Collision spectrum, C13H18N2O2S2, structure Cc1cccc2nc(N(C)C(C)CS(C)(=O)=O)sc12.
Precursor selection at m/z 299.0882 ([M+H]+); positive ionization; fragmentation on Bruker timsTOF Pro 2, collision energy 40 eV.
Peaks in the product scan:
121.033 <17> / 138.038 <10> / 149.030 <30> / 150.038 <78> / 164.041 <24> / 164.054 <6> / 177.049 <14> / 178.057 <78>
179.064 <100> / 180.063 <15> / 205.080 <30> / 219.095 <20>
Collision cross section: 162.2
